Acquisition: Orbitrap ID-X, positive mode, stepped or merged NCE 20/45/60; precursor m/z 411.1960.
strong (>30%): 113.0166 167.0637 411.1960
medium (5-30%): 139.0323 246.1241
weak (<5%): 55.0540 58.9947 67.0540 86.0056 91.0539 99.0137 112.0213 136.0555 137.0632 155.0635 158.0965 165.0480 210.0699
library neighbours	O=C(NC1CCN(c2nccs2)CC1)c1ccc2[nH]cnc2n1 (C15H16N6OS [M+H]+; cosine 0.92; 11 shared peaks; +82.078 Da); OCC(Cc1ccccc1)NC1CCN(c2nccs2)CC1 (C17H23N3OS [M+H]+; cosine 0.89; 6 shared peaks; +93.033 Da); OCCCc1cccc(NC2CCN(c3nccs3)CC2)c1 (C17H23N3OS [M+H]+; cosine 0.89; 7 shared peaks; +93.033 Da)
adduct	[M+H]+
formula	C21H26N6OS
fragments	167.0637 C8H11N2S+, 139.0323 C6H7N2S+, 113.0166 C4H5N2S+
groups	amide, benzene ring, piperidine, thiazole
smiles	Cc1nc(C(=O)NC2CCN(c3nccs3)CC2)nn1-c1ccccc1C(C)C
